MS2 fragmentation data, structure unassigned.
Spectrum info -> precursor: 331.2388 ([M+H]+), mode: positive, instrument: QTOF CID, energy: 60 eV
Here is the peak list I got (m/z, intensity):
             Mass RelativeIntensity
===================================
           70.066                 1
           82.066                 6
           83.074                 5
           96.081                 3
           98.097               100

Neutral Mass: 330.2307
Precursor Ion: C20H31N2O2+
Fragments: 98.097 C6H12N+, 83.074 C5H9N+, 82.066 C5H8N+
Formula: C20H30N2O2
Rdbe: 7
Groups: amide; secondary amine; benzene ring; piperidine; pyrrolidine
Smiles: CCC1(C(=O)N2CCC(Oc3cc(C)ccc3C)CC2)CCCN1
Name: 4-(2,5-dimethylphenoxy)-1-(2-ethylpyrrolidine-2-carbonyl)piperidine
